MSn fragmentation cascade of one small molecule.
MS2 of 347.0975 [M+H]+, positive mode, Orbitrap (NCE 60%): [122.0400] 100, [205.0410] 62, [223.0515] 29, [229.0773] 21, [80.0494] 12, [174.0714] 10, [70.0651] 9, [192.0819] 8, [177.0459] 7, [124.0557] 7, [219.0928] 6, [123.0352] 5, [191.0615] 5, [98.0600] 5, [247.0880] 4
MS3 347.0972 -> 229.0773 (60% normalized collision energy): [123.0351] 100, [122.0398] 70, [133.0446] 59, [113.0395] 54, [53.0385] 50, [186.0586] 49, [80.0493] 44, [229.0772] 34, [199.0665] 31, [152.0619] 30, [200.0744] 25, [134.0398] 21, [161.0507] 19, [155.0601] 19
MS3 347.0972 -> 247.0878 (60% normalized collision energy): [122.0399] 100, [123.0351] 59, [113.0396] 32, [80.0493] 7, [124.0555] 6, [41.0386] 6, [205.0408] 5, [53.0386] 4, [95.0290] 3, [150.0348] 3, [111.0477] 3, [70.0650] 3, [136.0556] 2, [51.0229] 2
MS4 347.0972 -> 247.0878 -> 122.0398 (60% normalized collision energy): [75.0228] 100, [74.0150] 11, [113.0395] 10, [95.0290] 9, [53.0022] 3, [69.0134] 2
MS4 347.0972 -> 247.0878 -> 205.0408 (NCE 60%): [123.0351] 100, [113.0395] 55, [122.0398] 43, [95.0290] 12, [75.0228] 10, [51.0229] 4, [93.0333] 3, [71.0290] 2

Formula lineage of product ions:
C16H16FN4O2S+ -(C3H6N2OS)-> C13H10FN2O+
C16H16FN4O2S+ -(C3H4N2S)-> C13H12FN2O2+ -(C3H6)-> C10H6FN2O2+
What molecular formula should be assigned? C16H15FN4O2S
What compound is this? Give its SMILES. CCCOc1cn(-c2ccc(F)cc2)nc1C(=O)Nc1nccs1
